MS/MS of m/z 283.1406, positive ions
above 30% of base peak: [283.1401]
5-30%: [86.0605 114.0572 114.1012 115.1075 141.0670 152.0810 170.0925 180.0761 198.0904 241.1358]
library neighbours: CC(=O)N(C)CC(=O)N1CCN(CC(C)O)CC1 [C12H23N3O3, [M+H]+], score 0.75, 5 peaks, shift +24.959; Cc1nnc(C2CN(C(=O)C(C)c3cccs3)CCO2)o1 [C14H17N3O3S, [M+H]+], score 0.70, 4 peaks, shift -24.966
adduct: [M+H]+
formula: C12H18N4O4
fragments: 180.0761 C8H10N3O2+, 170.0925 C7H12N3O2+, 86.0605 C4H8NO+
smiles: CC(=O)NC(C)C(=O)N1CC(OCc2nc(C)no2)C1
instrument: Bruker timsTOF Pro 2
collision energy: 20 eV
ccs: 156.5
